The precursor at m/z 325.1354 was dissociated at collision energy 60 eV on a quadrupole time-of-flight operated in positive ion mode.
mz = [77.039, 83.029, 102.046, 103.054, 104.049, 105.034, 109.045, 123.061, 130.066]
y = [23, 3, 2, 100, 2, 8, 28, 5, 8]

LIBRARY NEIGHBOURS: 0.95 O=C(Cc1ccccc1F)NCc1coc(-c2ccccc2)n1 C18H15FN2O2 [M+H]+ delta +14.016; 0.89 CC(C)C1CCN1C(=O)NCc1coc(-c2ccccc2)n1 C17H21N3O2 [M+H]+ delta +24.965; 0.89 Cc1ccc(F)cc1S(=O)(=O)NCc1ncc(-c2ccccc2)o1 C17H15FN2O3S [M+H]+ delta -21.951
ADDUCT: [M+H]+
FORMULA: C19H17FN2O2
SMILES: O=C(CCc1ccc(F)cc1)NCc1coc(-c2ccccc2)n1
NAME: 3-(4-fluorophenyl)-N-[(2-phenyl-1,3-oxazol-4-yl)methyl]propanamide
